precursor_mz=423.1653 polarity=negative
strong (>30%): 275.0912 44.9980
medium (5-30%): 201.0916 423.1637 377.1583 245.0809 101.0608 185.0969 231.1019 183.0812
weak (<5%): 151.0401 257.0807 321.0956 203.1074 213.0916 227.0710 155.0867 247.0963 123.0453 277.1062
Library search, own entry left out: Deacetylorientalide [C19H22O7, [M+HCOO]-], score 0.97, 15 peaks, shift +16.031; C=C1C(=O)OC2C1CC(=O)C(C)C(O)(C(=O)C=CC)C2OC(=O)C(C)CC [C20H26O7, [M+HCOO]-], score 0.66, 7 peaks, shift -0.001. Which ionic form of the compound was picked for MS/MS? [M+HCOO]-. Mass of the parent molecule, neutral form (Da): 378.1679. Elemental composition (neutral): C20H26O7. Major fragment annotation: 377.1583 C20H25O7-; 275.0912 C15H15O5-; 245.0809 C14H13O4-; 231.1019 C14H15O3-; 201.0916 C13H13O2-; 185.0969 C13H13O-; 101.0608 C5H9O2-; 44.9980 CHO2-. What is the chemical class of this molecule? Lipids and lipid-like molecules > Prenol lipids > Terpene lactones. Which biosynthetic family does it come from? Terpenoids > Sesquiterpenoids. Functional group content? ester; lactone; aldehyde; alcohol. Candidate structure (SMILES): C=C1C(=O)OC2C=C(CO)CCC=C(C=O)C(O)C(OC(=O)C(C)CC)C12. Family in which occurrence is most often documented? Asteraceae. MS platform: Orbitrap ID-X. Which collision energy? NCE 15%.
